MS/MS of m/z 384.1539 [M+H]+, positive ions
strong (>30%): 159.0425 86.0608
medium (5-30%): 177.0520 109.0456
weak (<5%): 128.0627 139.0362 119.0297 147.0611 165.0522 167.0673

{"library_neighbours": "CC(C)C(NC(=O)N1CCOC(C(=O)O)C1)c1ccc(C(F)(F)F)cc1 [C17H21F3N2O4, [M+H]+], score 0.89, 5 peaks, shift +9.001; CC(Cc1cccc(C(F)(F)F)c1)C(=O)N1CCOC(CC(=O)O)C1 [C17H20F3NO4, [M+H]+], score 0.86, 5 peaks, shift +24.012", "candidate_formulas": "C18H20F3N3O3 (+2.5 ppm), C18H23ClF5N (+7.1 ppm), C19H26ClNO5 (-8.7 ppm); 100 CHNOPSFCl formulas within 10 ppm", "formula": "C18H20F3N3O3", "fragments": "159.0425 C8H6F3+; 86.0608 C4H8NO+", "smiles": "Cc1noc(C2COCCN2C(=O)CCCc2cccc(C(F)(F)F)c2)n1", "instrument": "Bruker timsTOF Pro 2", "collision_energy": "60 eV", "ccs": "176.2"}
